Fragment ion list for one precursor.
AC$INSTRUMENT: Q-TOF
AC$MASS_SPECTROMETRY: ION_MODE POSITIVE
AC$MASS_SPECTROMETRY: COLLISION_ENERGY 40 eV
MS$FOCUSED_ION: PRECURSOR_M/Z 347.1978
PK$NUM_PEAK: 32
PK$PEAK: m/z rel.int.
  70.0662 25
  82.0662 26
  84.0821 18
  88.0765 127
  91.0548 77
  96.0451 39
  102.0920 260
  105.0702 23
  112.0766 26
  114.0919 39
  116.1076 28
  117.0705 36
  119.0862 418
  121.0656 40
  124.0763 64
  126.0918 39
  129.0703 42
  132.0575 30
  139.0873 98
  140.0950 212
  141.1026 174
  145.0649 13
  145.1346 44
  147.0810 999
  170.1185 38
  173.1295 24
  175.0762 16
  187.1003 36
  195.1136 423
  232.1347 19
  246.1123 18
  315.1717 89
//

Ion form [M+H]+; neutral M computed as 347.1978 - 1.0073 = 346.1905.
39 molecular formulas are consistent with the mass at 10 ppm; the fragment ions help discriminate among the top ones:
C12H26N8O2S +1.7 ppm, 95%
C19H26N2O4 +3.7 ppm, 98%
C13H27N6O3P +6.6 ppm, 97%
C14H24F2N6O2 -6.8 ppm, 95%
C12H23FN8O3 +8.1 ppm, 97%
C19H26N2O4 (+3.7 ppm, RDBE 8) gives the best fit to the product ions.
Fragment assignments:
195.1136 C10H15N2O2+, loss of C9H12O2
147.0810 C10H11O+, loss of C9H16N2O3
140.0950 C7H12N2O+, loss of C12H15O3
119.0862 C9H11+, loss of C10H16N2O4
102.0920 C5H12NO+, loss of C14H15NO3
Fragments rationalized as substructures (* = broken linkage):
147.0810 *C1CCc2cc(C)ccc2O1
140.0950 *CCN1CCCN(*)CC1=O
119.0862 *CCc1cc(C)ccc1*
102.0920 *CCN(*)CCOC
Confirmed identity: 1-(2-methoxyethyl)-4-(6-methyl-3,4-dihydro-2H-1-benzopyran-2-carbonyl)-1,4-diazepan-2-one, C19H26N2O4, COCCN1CCCN(C(=O)C2CCc3cc(C)ccc3O2)CC1=O
